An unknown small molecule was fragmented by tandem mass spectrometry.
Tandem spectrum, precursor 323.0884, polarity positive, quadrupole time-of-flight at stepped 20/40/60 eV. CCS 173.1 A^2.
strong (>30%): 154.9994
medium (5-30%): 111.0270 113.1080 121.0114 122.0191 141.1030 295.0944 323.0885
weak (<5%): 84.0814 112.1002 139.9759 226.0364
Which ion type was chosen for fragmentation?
[M+H]+
Assigned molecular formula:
C15H18N2O2S2
Structure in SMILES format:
O=C(C1SCCc2sccc21)N1CCN(C2CC2)C(=O)C1
